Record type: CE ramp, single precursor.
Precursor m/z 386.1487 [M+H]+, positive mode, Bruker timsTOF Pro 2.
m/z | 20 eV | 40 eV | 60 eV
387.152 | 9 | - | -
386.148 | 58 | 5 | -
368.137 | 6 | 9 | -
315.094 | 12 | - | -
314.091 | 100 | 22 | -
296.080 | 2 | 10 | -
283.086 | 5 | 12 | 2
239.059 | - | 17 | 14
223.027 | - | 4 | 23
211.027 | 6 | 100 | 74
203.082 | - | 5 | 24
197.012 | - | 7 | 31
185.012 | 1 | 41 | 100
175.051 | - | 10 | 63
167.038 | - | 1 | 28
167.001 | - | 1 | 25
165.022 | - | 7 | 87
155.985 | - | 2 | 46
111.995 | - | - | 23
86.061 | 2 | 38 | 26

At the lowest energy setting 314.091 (C13H17ClN3O4+) is the base peak; at the highest, 185.012 (C7H6ClN2O2+) is.
What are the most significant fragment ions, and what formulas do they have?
314.091 C13H17ClN3O4+; 296.080 C13H15ClN3O3+; 283.086 C13H16ClN2O3+; 239.059 C11H12ClN2O2+; 223.027 C10H8ClN2O2+; 211.027 C9H8ClN2O2+; 197.012 C8H6ClN2O2+; 185.012 C7H6ClN2O2+
Formula:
C17H24ClN3O5
Name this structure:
5-chloro-6-(6-{[(dimethylcarbamoyl)methoxy]methyl}-2,2-dimethylmorpholin-4-yl)pyridine-3-carboxylic acid
Give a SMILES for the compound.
CC1(C)CN(c2ncc(C(=O)O)cc2Cl)CC(COCC(=O)N(C)C)O1
